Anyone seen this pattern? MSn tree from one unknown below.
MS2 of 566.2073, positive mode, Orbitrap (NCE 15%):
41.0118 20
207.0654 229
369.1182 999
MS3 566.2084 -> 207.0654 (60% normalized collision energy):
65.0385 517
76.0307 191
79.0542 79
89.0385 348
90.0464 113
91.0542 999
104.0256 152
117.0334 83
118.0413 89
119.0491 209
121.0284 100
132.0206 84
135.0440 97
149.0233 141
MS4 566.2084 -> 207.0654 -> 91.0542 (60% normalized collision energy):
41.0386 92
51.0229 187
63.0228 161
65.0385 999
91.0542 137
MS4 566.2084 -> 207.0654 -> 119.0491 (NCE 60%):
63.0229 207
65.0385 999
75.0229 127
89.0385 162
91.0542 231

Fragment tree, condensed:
C23H36NO15+ -(C12H25NO11)-> C11H11O4+ -(C4H4O4)-> C7H7+
C23H36NO15+ -(C12H25NO11)-> C11H11O4+ -(C3H4O3)-> C8H7O+
Adduct: [M+NH4]+
Formula: C23H32O15
Name: Sibiricose A6
Smiles: c1(C=CC(=O)OC2C(O)C(CO)OC2(CO)OC2OC(CO)C(O)C(O)C2O)cc(OC)c(O)c(OC)c1
